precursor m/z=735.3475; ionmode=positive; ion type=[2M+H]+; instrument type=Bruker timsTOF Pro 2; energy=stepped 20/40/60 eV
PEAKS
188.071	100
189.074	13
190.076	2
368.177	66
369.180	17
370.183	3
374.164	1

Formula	C21H22FN3O2
Precursor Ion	C42H45F2N6O4+
Fragments	368.177 C21H23FN3O2+
Rdbe	12
